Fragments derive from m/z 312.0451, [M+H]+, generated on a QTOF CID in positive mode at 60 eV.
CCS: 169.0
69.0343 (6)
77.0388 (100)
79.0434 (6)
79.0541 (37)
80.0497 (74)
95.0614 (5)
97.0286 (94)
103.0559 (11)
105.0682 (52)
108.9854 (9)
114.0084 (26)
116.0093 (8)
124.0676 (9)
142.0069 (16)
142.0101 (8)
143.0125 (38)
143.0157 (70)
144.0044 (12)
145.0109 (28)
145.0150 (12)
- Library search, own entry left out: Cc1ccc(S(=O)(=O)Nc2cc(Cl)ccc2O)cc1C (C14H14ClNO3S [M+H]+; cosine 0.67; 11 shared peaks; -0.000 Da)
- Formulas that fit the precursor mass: C14H14ClNO3S (-1.5 ppm), C7H11ClFN7O2S (+3.5 ppm), C11H9N3O8 (-3.7 ppm), C6H13Cl2F2N5O3 (+4.7 ppm), C12H7F2N3O5 (+7.9 ppm); 72 CHNOPSFCl formulas within 10 ppm
- Predicted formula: C14H14ClNO3S
- Key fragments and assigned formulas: 142.0069 C6H5ClNO+, 105.0682 C8H9+, 103.0559 C8H7+, 80.0497 C5H6N+, 77.0388 C6H5+
- Hallmark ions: 77.0388 = phenyl
- Compound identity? N-(5-chloro-2-hydroxyphenyl)-2,5-dimethylbenzene-1-sulfonamide
- Tentative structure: Cc1ccc(C)c(S(=O)(=O)Nc2cc(Cl)ccc2O)c1
